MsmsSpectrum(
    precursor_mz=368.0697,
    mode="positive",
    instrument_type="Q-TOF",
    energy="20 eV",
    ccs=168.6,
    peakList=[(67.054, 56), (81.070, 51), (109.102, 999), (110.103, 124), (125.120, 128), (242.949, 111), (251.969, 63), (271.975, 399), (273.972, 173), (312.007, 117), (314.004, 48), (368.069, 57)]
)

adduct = [M+H-H2O]+
formula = C15H19ClF3NO3S
rdbe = 5
smiles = O=S(=O)(NCC1(C(O)C(C)C)CC1)c1ccc(Cl)cc1C(F)(F)F
